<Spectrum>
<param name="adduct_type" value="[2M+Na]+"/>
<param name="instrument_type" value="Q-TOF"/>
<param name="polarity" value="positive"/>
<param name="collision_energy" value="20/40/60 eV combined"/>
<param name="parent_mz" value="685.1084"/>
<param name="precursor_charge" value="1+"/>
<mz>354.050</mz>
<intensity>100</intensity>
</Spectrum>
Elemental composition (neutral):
C13H12F3N3O2S
